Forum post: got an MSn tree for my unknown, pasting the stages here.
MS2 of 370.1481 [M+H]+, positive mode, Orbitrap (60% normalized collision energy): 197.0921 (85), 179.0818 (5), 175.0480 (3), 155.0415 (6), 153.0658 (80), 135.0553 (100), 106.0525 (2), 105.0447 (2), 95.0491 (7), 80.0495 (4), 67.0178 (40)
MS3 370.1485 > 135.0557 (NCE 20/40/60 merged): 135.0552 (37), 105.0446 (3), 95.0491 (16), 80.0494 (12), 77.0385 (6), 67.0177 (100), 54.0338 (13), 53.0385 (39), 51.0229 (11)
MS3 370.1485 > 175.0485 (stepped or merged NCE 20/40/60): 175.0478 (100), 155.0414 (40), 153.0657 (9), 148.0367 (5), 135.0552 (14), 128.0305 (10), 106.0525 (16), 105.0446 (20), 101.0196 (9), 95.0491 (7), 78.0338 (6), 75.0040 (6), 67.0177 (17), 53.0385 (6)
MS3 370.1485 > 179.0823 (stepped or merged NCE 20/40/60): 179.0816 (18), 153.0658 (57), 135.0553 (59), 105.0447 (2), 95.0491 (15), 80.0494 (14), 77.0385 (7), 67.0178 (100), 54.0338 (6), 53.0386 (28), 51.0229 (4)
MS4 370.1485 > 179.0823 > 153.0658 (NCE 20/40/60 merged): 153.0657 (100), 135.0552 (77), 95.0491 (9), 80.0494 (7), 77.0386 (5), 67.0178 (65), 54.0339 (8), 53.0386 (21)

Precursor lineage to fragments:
C16H19F3N5O2+ -(C9H12F3N3O)-> C7H7N2O+
C16H19F3N5O2+ -(C9H13N3O2)-> C7H6F3N2+
C16H19F3N5O2+ -(C7H8F3N3)-> C9H11N2O2+ -(C2H2)-> C7H9N2O2+
Formula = C16H18F3N5O2
Smiles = CC1Cc2c(C(=O)N3CCc4[nH]nc(C(F)(F)F)c4C3)n[nH]c2C(C)O1
